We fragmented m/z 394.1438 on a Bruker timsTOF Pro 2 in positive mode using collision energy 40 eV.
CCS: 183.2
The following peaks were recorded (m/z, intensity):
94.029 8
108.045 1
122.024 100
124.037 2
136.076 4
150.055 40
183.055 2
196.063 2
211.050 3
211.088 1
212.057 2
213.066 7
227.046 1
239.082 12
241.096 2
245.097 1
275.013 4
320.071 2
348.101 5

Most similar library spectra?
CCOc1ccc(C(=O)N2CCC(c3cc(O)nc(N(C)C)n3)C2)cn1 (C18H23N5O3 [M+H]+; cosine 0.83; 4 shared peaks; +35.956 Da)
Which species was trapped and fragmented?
[M+H]+
Formula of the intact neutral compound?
C18H23N3O5S
Q: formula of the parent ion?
C18H24N3O5S+
Peak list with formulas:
348.101 C16H18N3O4S+, 239.082 C14H11N2O2+, 150.055 C8H8NO2+, 136.076 C8H10NO+, 122.024 C6H4NO2+, 94.029 C5H4NO+
Losses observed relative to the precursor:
C2H6O (ethanol) to 348.101
In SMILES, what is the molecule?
CCOc1ccc(NC(=O)c2cccnc2OCC)cc1S(=O)(=O)N(C)C
